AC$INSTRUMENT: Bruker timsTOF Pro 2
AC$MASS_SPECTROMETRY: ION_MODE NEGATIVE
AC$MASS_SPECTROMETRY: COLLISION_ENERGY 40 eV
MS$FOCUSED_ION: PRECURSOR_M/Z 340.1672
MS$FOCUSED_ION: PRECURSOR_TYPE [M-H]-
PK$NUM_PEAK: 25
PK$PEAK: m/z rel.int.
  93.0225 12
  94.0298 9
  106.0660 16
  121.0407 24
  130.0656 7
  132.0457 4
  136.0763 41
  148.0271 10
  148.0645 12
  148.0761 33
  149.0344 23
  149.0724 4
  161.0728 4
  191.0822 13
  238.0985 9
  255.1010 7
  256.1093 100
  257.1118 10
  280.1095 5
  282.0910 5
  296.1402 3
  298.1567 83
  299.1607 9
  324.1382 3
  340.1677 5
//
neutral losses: C2H2O (ketene) to 298.1567
formula: C19H23N3O3
groups: amide, benzene ring, pyridine
smiles: CCCOc1cc(CNC(=O)c2ccc(C)c(NC(C)=O)c2)ccn1
